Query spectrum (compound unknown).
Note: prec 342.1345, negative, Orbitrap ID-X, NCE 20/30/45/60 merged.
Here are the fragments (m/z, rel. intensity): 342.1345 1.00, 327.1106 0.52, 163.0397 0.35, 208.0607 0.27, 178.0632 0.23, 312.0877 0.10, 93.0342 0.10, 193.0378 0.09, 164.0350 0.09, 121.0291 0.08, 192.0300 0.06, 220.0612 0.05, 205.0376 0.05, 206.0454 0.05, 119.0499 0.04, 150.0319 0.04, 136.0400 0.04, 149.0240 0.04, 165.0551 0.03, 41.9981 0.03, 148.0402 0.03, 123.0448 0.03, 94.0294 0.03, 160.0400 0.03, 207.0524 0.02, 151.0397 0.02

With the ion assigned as [M-H]-, the free molecule has mass 342.1345 + 1.0073 = 343.1418.
5 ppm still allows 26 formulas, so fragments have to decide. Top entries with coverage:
C17H23F2NO2S +0.1 ppm, 95%
C19H21NO5 -0.6 ppm, 99%
C14H22ClN5O3 +1.9 ppm, 74%
C12H21N7O3S -2.6 ppm, 80%
C16H22FNO6 -3.9 ppm, 78%
Chosen: C19H21NO5. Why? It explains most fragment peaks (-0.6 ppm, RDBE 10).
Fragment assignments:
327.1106 C18H17NO5-, loss of a methyl radical (CH3)
312.0877 C17H14NO5-, loss of C2H6
208.0607 C10H10NO4-, loss of C9H10O
178.0632 C10H10O3-, loss of C9H10NO2
163.0397 C9H7O3-, loss of C10H13NO2
121.0291 C7H5O2-, loss of C12H15NO3
93.0342 C6H5O-, loss of C13H15NO4
Fragment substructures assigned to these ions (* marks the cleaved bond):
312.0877 *Oc1cc(C=CC(=O)NCCc2ccc(O)cc2)cc(O*)c1O
178.0632 *C=Cc1cc(OC)c(O)c(OC)c1
93.0342 *c1ccc(O)cc1
Answer: N-Trans-Sinapoyltyramine; C19H21NO5; COc1cc(C=CC(=O)NCCc2ccc(O)cc2)cc(OC)c1O
What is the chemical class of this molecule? Phenylpropanoids and polyketides > Cinnamic acids and derivatives
In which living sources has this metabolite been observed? Raphanus sativus, Lindera glauca
